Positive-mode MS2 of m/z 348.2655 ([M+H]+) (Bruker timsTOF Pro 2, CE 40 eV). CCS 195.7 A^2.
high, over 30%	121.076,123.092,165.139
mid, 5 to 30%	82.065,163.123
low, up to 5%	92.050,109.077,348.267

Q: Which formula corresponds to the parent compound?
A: C20H33N3O2
Q: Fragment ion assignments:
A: 165.139 C10H17N2+; 163.123 C10H15N2+; 123.092 C7H11N2+; 121.076 C7H9N2+; 109.077 C6H9N2+; 82.065 C5H8N+
Q: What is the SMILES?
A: N1(Cc2ccc(N(C)C(C)C)nc2)CCC(OC2CCOCC2)CC1
Q: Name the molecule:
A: N-methyl-5-{[4-(oxan-4-yloxy)piperidin-1-yl]methyl}-N-(propan-2-yl)pyridin-2-amine
